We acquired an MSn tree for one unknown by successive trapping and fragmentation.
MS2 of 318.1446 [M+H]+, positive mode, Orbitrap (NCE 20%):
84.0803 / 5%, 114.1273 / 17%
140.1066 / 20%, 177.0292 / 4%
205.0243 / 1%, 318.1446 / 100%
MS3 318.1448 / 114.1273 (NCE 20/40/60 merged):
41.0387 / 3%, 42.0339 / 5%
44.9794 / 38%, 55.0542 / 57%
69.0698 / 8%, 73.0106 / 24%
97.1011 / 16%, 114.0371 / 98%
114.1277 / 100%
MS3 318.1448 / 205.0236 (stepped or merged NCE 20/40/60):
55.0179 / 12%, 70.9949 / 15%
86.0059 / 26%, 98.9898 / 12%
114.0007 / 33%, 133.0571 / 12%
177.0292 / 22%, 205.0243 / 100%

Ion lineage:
C14H22F2N3OS+, minus C7H6F2N2OS gives C7H16N+
C14H22F2N3OS+, minus C7H15N gives C7H7F2N2OS+
- What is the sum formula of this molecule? C14H21F2N3OS
- Chemical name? 2-{2-[(2,2-difluoroethyl)amino]-1,3-thiazol-4-yl}-1-(2,3-dimethylpiperidin-1-yl)ethan-1-one
- Putative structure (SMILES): CC1C(C)CCCN1C(=O)Cc1csc(NCC(F)F)n1
